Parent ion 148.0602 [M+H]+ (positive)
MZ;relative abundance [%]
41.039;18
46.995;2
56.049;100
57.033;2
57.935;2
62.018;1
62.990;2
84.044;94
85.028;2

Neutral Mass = 147.0532
Candidate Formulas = C5H9NO4 (-1.6 ppm)
Formula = C5H9NO4
Fragments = 84.044 C4H6NO+; 56.049 C3H6N+; 41.039 C3H5+
Class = Carboxylic acids and derivatives / Amino acids, peptides, and analogues
Np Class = Amino acids and Peptides / Small peptides
Smiles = NC(CCC(=O)O)C(=O)O
Reported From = Caenorhabditis elegans, Pisum sativum, Escherichia coli and 22 more
Instrument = Orbitrap ID-X
Collision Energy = NCE 60
